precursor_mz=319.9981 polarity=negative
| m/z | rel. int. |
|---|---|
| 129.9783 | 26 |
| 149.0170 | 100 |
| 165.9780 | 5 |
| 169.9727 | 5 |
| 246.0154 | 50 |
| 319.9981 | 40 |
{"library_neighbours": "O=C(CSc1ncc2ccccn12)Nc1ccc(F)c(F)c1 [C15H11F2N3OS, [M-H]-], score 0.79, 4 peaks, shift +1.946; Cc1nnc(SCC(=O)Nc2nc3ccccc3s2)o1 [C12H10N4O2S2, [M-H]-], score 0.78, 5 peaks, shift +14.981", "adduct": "[M-H]-", "neutral_mass": "321.0064", "formula": "C13H11N3OS3", "fragments": "169.9727 C6H4NOS2-; 149.0170 C7H5N2S-; 129.9783 C4H4NS2-", "rdbe": "10", "groups": "amide, thioether, benzene ring, thiazole", "smiles": "Cc1csc(SCC(=O)Nc2nc3ccccc3s2)n1", "instrument": "Orbitrap ID-X", "collision_energy": "20% (normalized)"}
